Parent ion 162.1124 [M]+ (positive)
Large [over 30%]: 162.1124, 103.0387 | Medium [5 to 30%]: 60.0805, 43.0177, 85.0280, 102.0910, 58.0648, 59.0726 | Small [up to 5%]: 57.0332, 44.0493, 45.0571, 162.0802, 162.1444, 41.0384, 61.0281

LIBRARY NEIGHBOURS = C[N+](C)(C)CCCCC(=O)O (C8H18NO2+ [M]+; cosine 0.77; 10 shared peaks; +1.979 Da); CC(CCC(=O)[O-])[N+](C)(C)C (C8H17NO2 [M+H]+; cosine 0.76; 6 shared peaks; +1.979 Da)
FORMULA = C7H16NO3+
FRAGMENTS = 103.0387 C4H7O3+, 102.0910 C5H12NO+, 85.0280 C4H5O2+, 60.0805 C3H10N+, 59.0726 C3H9N+, 58.0648 C3H8N+, 57.0332 C3H5O+, 43.0177 C2H3O+
SMILES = C[N+](C)(C)CC(O)CC(=O)O
NAME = L-carnitine
REPORTED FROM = Homo sapiens, Caenorhabditis elegans
INSTRUMENT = Orbitrap ID-X
COLLISION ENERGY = merged NCE 20/30/60
